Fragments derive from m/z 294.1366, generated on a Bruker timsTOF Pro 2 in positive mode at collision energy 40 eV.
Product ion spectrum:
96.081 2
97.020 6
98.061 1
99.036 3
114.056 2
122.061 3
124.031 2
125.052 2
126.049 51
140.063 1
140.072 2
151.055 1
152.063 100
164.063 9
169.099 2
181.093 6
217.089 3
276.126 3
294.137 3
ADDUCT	[M+H]+
FORMULA	C13H16FN5O2
SMILES	CNC(=O)C1CC(=O)N(C2CN(c3ncc(F)cn3)C2)C1
